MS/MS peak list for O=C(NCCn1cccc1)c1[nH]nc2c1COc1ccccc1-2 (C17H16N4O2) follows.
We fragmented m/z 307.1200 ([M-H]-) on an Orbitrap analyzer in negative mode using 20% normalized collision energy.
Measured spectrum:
118.029 9 C7H4NO-
171.056 12 C10H7N2O-
240.077 7 C13H10N3O2-
307.119 100 C17H15N4O2-
